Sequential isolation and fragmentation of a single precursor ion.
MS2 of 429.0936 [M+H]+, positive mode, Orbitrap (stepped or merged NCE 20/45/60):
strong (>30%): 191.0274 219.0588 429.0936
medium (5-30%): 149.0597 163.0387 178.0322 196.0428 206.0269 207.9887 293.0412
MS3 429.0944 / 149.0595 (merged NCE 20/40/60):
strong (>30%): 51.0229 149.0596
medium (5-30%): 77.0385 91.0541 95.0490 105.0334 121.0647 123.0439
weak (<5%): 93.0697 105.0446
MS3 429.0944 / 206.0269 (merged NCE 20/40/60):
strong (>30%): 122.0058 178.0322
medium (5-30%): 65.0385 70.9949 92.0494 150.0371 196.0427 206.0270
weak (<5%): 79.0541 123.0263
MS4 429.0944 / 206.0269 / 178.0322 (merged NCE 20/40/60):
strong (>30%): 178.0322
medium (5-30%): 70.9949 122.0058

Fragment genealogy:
C21H21N2O4S2+, minus C12H12N2O2S2 gives C9H9O2+
Q: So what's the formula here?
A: C21H20N2O4S2
Q: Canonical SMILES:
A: CCn1c(SCC(=O)c2ccc3c(c2)OCCO3)nc2sc3c(c2c1=O)CCC3
